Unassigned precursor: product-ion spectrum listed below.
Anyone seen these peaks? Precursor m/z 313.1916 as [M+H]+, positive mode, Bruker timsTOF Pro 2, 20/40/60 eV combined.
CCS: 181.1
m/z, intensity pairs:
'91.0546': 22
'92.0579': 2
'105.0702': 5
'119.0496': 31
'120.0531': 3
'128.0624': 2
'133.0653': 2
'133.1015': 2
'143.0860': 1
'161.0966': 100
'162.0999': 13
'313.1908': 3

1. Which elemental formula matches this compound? C19H24N2O2
2. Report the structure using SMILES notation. CC1(C)Cc2cccc(CNCc3noc4c3CCCC4)c2O1
